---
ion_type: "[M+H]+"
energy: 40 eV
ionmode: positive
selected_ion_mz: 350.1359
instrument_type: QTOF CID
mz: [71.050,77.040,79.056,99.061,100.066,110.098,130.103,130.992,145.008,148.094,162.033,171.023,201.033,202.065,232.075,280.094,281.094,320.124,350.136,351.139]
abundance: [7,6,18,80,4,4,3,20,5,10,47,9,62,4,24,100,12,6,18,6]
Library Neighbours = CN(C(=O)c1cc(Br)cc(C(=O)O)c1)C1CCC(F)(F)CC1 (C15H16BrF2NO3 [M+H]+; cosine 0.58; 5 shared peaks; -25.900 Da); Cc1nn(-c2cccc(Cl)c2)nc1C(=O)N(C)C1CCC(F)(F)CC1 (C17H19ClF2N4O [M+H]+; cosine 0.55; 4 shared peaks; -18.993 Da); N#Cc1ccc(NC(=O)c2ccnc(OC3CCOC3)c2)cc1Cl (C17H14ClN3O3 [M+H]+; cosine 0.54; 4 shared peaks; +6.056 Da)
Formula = C14H21F2N3O3S
Fragments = 280.094 C10H16F2N3O2S+; 232.075 C8H14N3O3S+; 201.033 C7H9N2O3S+; 162.033 C4H8N3O2S+; 99.061 C6H8F+
Smiles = CN(C1CCC(F)(F)CC1)S(=O)(=O)c1cnn(C2CCOC2)c1
